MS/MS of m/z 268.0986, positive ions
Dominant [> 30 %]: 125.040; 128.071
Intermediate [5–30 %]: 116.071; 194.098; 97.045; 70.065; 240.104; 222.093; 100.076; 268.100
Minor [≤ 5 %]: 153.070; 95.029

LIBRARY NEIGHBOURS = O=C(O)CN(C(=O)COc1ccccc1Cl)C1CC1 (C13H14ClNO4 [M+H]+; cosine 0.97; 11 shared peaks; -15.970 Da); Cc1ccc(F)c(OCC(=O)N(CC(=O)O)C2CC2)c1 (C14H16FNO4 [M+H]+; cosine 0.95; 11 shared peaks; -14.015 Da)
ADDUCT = [M+H]+
CANDIDATE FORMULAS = C7H18N5O2PS (-2.1 ppm), C13H14FNO4 (+2.4 ppm), C8H18ClN5OS (-2.8 ppm); 20 CHNOPSFCl formulas within 10 ppm
FORMULA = C13H14FNO4
PRECURSOR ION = C13H15FNO4+
NEUTRAL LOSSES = CO (carbon monoxide) to 240.104; CH2O2 (formic acid (or H2O + CO)) to 222.093
SMILES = O=C(O)CN(C(=O)COc1ccccc1F)C1CC1
INSTRUMENT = Bruker timsTOF Pro 2
COLLISION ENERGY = 20 eV
CCS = 156.6
